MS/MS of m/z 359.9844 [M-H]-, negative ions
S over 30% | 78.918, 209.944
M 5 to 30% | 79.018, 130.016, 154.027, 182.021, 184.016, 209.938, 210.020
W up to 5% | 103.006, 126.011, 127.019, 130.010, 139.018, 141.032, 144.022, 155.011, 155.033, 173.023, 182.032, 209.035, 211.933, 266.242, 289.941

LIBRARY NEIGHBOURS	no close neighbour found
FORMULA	C12H8BrN7O2
PRECURSOR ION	C12H7BrN7O2-
FRAGMENTS	130.016 C5N5-; 78.918 Br-
DIAGNOSTIC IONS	78.918 = bromide
SMILES	Cn1cc(-c2noc(-c3cc(Br)cc4[nH]c(=O)[nH]c34)n2)nn1
INSTRUMENT	Bruker timsTOF Pro 2
COLLISION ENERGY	60 eV
CCS	185.7
